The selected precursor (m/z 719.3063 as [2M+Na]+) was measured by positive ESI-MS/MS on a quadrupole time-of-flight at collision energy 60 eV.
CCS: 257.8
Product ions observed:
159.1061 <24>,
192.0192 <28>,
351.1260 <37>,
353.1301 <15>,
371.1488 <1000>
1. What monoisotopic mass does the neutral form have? 348.1586
2. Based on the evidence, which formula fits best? C20H20N4O2
3. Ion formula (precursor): C40H40N8NaO4+
4. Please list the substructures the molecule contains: amide, benzene ring, pyridine, pyrrolidine, pyrazole
5. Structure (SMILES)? O=C(c1cccnc1Oc1ccccc1)N1CCCC1Cn1cccn1
